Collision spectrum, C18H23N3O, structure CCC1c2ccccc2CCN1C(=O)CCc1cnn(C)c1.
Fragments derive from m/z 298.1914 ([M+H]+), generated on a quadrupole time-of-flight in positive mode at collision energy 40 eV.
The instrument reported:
Major: 95.061 [C5H7N2+], 117.070 [C9H9+], 145.102 [C11H13+]
Moderate: 91.054 [C7H7+], 105.070 [C8H9+], 130.078 [C10H10+], 137.071 [C7H9N2O+], 162.128 [C11H16N+]
CCS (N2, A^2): 175.3
